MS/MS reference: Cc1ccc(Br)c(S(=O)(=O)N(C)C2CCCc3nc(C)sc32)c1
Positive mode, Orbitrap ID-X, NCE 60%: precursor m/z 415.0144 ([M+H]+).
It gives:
**up to 5%** 70.0650; 127.0449; 138.0371; 140.0528; 182.0872
**5 to 30%** 112.0214; 113.0293; 126.0371; 139.0323; 149.1073; 152.0528; 153.0608; 181.0794
**over 30%** 153.0479; 154.0557; 167.0637
